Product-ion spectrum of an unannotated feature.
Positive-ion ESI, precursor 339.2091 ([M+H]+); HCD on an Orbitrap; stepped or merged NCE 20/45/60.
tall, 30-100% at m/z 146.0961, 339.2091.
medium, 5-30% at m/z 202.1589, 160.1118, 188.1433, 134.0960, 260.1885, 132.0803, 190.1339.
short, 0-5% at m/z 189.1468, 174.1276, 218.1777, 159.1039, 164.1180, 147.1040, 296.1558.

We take [M+H]+, so the intact neutral weighs 339.2091 - 1.0073 = 338.2018 Da.
16 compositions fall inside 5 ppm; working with C18H30N2O2S (-2.9 ppm; RDBE 5).
Proposed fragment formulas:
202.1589 C14H20N+, loss of C4H11NO2S
188.1433 C13H18N+, loss of C5H13NO2S
160.1118 C11H14N+, loss of C7H17NO2S
146.0961 C10H12N+, loss of C8H19NO2S
134.0960 C9H12N+, loss of C9H19NO2S
Interpreted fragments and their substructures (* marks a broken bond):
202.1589 *CCc1ccc2c(c1)CCCN2CCC
188.1433 *Cc1ccc2c(c1)CCCN2CCC
134.0960 *c1ccc2c(c1)CCCN2*
Compound: CCCN1CCCc2cc(CCNS(=O)(=O)CC(C)C)ccc21; Formula: C18H30N2O2S
